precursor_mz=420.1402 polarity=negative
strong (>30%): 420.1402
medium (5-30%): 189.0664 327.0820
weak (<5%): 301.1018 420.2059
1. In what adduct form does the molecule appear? [M-H]-
2. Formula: C20H24FN3O4S
3. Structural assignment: CCN(CC)S(=O)(=O)c1cc(C(=O)NC(C)C(=O)Nc2ccccc2)ccc1F
4. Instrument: Orbitrap ID-X
5. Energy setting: 20% (normalized)
